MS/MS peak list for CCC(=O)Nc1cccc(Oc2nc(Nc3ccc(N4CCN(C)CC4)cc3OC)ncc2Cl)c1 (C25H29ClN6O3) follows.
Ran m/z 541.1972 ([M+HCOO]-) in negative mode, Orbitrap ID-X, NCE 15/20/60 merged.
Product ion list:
#1 [108.0454,29]
#2 [122.0610,2]
#3 [133.0407,3]
#4 [134.0247,4]
#5 [164.0715,33]
#6 [178.0872,3]
#7 [189.0666,3]
#8 [230.1169,2]
#9 [316.0957,8]
#10 [333.0986,3]
#11 [495.1896,100]
